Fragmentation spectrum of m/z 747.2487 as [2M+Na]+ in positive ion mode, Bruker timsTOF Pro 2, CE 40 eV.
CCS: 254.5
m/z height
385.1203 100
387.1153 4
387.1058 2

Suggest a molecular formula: C18H22N2O4S.
